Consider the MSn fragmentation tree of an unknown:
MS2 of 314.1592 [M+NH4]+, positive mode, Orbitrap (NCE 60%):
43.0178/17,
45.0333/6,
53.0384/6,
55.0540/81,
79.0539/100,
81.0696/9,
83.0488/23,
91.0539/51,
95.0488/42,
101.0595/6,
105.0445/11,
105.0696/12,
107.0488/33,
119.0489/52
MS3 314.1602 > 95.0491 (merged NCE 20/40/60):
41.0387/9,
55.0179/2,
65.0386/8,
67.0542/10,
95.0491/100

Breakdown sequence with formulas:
C15H24NO6+ -(C9H17NO5)-> C6H7O+
Formula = C15H20O6
Name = Phomopsolide B
Smiles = CC=C(C)C(=O)OC1C=CC(=O)OC1C=CC(O)C(C)O
Main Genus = Phomopsis
